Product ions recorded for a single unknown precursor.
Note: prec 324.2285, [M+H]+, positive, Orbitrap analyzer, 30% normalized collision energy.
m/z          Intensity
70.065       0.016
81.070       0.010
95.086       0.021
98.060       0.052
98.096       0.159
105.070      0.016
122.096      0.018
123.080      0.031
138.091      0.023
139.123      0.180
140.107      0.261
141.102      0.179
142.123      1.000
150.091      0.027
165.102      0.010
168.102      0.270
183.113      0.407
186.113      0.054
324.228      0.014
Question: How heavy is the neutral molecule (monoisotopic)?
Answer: 323.2209
Question: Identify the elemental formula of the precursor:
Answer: C17H30N3O3+
Question: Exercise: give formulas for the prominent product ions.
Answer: 183.113 C9H15N2O2+, 168.102 C9H14NO2+, 142.123 C8H16NO+, 140.107 C8H14NO+, 139.123 C8H15N2+
Question: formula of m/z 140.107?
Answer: C8H14NO+
Question: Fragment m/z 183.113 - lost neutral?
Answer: C8H15NO
Question: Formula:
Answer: C17H29N3O3
Question: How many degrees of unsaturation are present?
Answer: 5
Question: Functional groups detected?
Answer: amide; urea; piperidine; pyrrolidine
Question: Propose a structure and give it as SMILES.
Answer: N1(C(C)=O)CCC(NC(=O)N2CCC(C3CCOC3)C2)C(C)C1
